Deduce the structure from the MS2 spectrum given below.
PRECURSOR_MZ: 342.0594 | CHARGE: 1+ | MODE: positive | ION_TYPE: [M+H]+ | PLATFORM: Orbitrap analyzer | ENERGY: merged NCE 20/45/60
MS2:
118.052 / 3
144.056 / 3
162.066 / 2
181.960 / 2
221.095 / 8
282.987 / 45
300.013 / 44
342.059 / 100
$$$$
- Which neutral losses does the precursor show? C3H6 (propene) to 300.013
- Proposed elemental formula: C17H16BrN3
- Inferred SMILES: CC(C)Nc1nc(-c2ccc(Br)cc2)nc2ccccc12
